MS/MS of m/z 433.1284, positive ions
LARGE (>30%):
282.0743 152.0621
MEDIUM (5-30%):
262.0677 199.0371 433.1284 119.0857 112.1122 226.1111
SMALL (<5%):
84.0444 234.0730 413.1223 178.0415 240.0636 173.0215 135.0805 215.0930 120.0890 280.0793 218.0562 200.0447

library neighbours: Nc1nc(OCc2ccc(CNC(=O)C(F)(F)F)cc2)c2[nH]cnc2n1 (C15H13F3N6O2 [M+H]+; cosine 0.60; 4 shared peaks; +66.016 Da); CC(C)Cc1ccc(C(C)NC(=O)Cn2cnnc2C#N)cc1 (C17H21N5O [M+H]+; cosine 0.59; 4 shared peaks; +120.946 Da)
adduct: [M+H]+
neutral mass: 432.1209
formula: C21H16F4N4O2
fragments: 413.1223 C21H16F3N4O2+; 282.0743 C14H11F3NO2+; 262.0677 C14H10F2NO2+; 234.0730 C13H10F2NO+; 199.0371 C10H6F3O+; 152.0621 C7H7FN3+; 84.0444 C4H6NO+
instrument: Orbitrap ID-X
collision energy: 30% (normalized)
